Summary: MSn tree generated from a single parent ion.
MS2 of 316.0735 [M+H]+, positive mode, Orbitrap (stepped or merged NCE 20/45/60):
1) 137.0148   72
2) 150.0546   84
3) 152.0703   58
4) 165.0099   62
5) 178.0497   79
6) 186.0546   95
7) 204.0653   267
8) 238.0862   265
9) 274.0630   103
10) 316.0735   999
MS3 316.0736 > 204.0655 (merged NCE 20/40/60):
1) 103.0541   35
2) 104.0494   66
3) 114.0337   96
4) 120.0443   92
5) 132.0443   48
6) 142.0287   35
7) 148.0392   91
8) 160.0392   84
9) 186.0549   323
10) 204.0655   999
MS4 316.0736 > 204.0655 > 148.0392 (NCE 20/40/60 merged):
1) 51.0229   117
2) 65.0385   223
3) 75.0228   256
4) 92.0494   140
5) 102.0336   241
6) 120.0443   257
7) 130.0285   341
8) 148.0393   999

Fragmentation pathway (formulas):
C17H15ClNO3+ -(C6H5Cl)-> C11H10NO3+ -(C3H4O)-> C8H6NO2+
{"formula": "C17H14ClNO3", "smiles": "O=C1CC(c2ccccc2Cl)c2cc3c(cc2N1)OCCO3"}
